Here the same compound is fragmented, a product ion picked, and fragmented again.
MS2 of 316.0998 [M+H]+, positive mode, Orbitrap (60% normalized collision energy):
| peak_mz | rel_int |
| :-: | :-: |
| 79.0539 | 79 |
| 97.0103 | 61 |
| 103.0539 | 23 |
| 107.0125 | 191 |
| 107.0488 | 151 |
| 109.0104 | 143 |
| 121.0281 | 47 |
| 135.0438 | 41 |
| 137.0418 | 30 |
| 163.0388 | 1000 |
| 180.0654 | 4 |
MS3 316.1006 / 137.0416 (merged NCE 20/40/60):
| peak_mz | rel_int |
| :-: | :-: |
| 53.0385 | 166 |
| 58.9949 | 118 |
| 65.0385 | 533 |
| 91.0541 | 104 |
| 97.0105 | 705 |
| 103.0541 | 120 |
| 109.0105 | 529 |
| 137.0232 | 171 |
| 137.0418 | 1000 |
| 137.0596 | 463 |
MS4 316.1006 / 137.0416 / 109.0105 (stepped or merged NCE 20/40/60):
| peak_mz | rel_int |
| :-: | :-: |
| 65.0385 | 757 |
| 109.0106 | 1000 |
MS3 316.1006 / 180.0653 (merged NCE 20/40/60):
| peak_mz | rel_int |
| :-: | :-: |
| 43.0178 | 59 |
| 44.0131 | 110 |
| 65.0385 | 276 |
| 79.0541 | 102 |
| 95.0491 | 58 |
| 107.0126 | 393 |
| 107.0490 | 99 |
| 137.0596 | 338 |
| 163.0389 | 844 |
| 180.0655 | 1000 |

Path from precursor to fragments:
C17H18NO3S+, minus C9H9NO3 gives C8H9S+, minus C2H4 gives C6H5S+
C17H18NO3S+, minus C8H8S gives C9H10NO3+
1. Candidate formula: C17H17NO3S
2. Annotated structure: c1cscc1C1(CNC(=O)c2cccc3c2OCCO3)CC1
